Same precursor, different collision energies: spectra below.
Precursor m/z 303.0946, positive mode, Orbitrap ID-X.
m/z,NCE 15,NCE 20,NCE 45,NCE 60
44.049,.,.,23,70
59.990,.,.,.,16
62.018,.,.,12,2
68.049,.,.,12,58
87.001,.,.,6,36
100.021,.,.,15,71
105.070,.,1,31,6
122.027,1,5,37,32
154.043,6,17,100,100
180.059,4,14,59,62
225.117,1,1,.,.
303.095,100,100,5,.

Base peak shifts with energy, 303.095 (C11H19N4O2S2+) first, then 154.043 (C6H8N3S+) at the top of the ramp.
{"adduct": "[M+H]+", "fragments": "180.059 C8H10N3S+, 154.043 C6H8N3S+, 122.027 C3H8NO2S+, 100.021 C4H6NS+, 87.001 C2H3N2S+, 68.049 C4H6N+, 59.990 CH2NS+, 44.049 C2H6N+", "formula": "C11H18N4O2S2", "smiles": "C1CC1c1nsc(N2CC(CN(C)S(C)(=O)=O)C2)n1"}
